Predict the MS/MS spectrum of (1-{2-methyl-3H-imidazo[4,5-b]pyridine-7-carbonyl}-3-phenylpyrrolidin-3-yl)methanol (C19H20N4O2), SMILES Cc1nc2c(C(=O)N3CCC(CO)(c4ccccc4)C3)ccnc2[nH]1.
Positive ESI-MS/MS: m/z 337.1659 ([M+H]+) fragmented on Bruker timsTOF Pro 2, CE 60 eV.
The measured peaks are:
(78.034 2) <C5H4N+>
(91.030 16)
(91.055 3) <C7H7+>
(92.037 7)
(105.045 30)
(132.056 100) <C7H6N3+>
(160.051 19) <C8H6N3O+>
Collision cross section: 183.3
